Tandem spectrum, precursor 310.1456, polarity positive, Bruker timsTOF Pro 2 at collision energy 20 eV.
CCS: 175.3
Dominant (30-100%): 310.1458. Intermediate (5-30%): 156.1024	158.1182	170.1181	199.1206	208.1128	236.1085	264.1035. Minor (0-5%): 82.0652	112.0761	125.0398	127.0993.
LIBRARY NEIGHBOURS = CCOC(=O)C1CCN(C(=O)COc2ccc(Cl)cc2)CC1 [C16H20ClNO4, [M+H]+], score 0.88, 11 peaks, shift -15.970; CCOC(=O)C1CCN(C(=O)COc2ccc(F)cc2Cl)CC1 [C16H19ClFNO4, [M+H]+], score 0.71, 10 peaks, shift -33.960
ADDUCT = [M+H]+
FORMULA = C16H20FNO4
GROUPS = ester, amide, benzene ring, piperidine, aryl fluoride
SMILES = CCOC(=O)C1CCN(C(=O)COc2ccc(F)cc2)CC1
